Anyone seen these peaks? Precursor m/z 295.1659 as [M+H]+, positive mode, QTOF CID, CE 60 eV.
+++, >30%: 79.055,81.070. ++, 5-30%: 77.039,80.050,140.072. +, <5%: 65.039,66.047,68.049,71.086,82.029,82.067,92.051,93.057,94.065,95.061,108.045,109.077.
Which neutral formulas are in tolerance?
C15H22N2O4 (+2.3 ppm), C13H27O5P (-3.4 ppm), C9H23N6O3P (+5.8 ppm), C16H23FN2S (+6.9 ppm), C15H25ClF2O (+8.2 ppm); 21 CHNOPSFCl formulas within 10 ppm
Neutral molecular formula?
C15H22N2O4
What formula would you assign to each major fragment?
140.072 C7H10NO2+; 81.070 C6H9+; 79.055 C6H7+
Please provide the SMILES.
COCc1cc(C2CN(C(=O)C3CCC(C)(C)O3)C2)no1
